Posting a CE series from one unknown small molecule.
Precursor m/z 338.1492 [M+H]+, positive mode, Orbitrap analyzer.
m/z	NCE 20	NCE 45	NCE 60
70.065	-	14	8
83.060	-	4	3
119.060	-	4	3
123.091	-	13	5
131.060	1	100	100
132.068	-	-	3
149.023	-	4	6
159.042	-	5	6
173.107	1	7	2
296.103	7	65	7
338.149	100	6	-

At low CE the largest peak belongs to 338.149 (C19H20N3O3+); by high CE, 131.060 (C8H7N2+) is largest.
Base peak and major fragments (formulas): 296.103 C16H14N3O3+; 131.060 C8H7N2+. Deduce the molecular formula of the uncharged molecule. C19H19N3O3. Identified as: N-{[1-(PROPAN-2-YL)-1H-1,3-BENZODIAZOL-5-YL]METHYL}-2H-1,3-BENZODIOXOLE-5-CARBOXAMIDE. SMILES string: CC(C)n1cnc2cc(CNC(=O)c3ccc4c(c3)OCO4)ccc21.
